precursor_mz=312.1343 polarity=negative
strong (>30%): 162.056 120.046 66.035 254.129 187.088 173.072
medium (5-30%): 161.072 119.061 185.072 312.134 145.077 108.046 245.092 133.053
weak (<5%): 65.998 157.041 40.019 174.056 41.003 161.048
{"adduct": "[M-H]-", "candidate_formulas": "C12H20ClN7O (-0.7 ppm), C12H19F4N3O2 (+0.8 ppm), C17H19N3O3 (-3.4 ppm), C10H24N3O6P (+4.2 ppm); 17 CHNOPSFCl formulas within 5 ppm", "formula": "C17H19N3O3", "fragments": "254.129 C15H16N3O-, 187.088 C11H11N2O-, 173.072 C10H9N2O-, 162.056 C9H8NO2-, 161.072 C9H9N2O-, 120.046 C7H6NO-, 119.061 C7H7N2-, 66.035 C4H4N-", "rdbe": "10", "smiles": "O=C(COc1ccc2c(c1)NC(=O)CC2)NCCn1cccc1", "instrument": "Orbitrap ID-X, MSn scans merged into one pseudo-MS2", "collision_energy": "NCE 20/30/40/60 merged"}
